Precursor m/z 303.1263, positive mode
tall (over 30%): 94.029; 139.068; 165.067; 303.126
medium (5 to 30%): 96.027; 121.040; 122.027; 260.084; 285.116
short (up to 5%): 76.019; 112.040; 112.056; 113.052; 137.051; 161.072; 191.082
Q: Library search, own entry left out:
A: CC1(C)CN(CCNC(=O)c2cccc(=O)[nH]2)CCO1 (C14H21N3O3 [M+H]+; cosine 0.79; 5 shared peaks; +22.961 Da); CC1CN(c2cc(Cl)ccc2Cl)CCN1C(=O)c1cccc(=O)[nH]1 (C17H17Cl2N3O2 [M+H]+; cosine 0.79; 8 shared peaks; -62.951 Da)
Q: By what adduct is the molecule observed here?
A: [M+H]+
Q: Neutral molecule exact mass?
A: 302.1179
Q: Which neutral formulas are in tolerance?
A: C14H20ClFN2O2 (-2.4 ppm), C15H15FN4O2 (+3.7 ppm), C12H16F6N2 (-9.1 ppm); 44 CHNOPSFCl formulas within 10 ppm
Q: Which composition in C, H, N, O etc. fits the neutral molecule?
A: C15H15FN4O2
Q: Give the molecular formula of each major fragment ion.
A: 285.116 C15H14FN4O+, 260.084 C13H11FN3O2+, 191.082 C10H11N2O2+, 165.067 C8H9N2O2+, 139.068 C7H8FN2+, 122.027 C6H3FN2+, 96.027 C5H3FN+
Q: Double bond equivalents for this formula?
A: 10
Q: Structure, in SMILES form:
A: O=C(c1cc(O)ccn1)N1CCN(c2ccc(F)cn2)CC1
Q: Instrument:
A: Bruker timsTOF Pro 2
Q: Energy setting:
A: 20/40/60 eV combined
